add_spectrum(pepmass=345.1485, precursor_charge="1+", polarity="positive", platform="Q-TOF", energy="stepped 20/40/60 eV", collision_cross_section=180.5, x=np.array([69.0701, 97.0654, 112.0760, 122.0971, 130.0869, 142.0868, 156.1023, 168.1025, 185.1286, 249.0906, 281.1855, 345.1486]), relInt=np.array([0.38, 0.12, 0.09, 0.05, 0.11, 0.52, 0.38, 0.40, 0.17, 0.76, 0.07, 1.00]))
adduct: [M+H]+
formula: C15H24N2O5S
smiles: C1(C)CN(S(=O)(=O)C2CN(C(=O)C3CCCC3)C2)CC1C(=O)O
